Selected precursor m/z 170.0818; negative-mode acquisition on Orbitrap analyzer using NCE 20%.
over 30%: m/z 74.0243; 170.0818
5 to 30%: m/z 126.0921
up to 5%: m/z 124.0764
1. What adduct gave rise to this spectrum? [M-H]-
2. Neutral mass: 171.0895
3. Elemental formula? C8H13NO3
4. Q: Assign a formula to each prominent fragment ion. 126.0921 C7H12NO-, 74.0243 C2H4NO2-
5. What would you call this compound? 2-(cyclopentylformamido)acetic acid
6. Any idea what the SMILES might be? O=C(O)CNC(=O)C1CCCC1
